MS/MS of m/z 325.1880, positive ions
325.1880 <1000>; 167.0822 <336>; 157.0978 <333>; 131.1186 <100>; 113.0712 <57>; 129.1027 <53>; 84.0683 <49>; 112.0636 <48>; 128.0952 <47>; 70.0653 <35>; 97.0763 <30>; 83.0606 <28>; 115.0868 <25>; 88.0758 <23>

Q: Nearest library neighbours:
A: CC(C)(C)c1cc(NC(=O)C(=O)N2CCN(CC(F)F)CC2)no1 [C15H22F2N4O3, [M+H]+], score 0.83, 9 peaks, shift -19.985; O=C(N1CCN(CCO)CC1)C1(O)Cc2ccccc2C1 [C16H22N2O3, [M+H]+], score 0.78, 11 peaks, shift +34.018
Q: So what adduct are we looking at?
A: [M+H]+
Q: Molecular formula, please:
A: C15H24N4O4
Q: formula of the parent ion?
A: C15H25N4O4+
Q: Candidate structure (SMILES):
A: CC(C)(C)c1cc(NC(=O)C(=O)N2CCN(CCO)CC2)no1
Q: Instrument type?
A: Bruker timsTOF Pro 2
Q: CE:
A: stepped 20/40/60 eV
Q: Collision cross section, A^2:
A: 181.7
